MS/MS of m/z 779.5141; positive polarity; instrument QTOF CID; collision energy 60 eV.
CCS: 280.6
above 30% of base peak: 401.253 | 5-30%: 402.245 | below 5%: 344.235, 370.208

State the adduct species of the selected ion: [2M+Na]+
Neutral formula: C20H34N4O3
Q: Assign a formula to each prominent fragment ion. 401.253 C20H34N4NaO3+
